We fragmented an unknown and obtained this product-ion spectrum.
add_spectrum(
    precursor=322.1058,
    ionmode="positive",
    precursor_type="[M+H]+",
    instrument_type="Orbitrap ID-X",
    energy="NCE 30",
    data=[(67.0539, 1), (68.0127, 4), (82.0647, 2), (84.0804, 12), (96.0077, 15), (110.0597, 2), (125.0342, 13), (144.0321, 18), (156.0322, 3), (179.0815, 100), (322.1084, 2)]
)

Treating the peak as [M+H]+ leaves a neutral of 322.1058 - 1.0073 = 321.0985 Da.
formula_candidates=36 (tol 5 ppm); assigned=C14H16ClN5O2; error=-2.3 ppm; rdbe=9
With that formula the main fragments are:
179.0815 C9H11N2O2+, loss of C5H6ClN3
156.0322 C6H7ClN3+, loss of C8H10N2O2
144.0321 C5H7ClN3+, loss of C9H10N2O2
125.0342 C5H5N2O2+, loss of C9H12ClN3
96.0077 C4H2NO2+, loss of C10H15ClN4
84.0804 C5H10N+, loss of C9H7ClN4O2; tetrahydropyridinium (piperidine type)
68.0127 C3H2NO+, loss of C11H15ClN4O
In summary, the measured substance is CN(c1ncc(Cl)cn1)C1CCN(C(=O)c2ccno2)CC1, of composition C14H16ClN5O2.
